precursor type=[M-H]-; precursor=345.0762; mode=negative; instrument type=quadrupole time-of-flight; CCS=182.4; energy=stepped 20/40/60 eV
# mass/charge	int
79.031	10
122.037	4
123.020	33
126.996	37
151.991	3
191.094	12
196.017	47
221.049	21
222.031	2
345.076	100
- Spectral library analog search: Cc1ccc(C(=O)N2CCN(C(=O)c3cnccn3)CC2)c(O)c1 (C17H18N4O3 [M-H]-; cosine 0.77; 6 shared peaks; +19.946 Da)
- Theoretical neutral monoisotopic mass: 346.0833
- What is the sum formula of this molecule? C16H15ClN4O3
- Determine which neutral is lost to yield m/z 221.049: C5H4N2O2
- So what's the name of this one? 4-chloro-2-[4-(pyrazine-2-carbonyl)piperazine-1-carbonyl]phenol
- In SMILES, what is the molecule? O=C(c1cnccn1)N1CCN(C(=O)c2cc(Cl)ccc2O)CC1
